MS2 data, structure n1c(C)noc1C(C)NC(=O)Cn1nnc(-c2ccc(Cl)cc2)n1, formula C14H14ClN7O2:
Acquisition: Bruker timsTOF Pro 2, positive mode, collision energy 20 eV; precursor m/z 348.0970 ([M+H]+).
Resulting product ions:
111.056: 100 [C5H7N2O+]
209.035: 51
320.093: 38
236.060: 27
183.032: 26
292.096: 26
165.020: 17 [C9HN4+]
138.065: 16 [C6H8N3O+]
208.062: 16 [C11H6N5+]
292.102: 11
138.069: 9
210.034: 8
209.041: 8
154.062: 6 [C6H8N3O2+]
322.095: 6
182.047: 5
